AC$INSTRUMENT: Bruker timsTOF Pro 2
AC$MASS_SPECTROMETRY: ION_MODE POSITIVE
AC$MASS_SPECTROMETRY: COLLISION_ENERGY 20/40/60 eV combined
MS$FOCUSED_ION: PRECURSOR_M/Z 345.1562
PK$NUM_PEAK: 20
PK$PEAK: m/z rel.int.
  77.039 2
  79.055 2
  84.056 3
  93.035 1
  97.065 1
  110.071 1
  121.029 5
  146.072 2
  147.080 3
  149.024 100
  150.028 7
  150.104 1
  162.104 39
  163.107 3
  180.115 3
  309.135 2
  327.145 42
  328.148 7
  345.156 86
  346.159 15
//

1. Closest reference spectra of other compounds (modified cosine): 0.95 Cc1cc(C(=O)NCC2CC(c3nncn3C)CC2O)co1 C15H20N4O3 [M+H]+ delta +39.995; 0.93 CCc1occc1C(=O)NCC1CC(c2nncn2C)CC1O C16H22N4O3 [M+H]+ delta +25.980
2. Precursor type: [M+H]+
3. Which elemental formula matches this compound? C17H20N4O4
4. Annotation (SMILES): Cn1cnnc1C1CC(O)C(CNC(=O)c2cccc3c2OCO3)C1
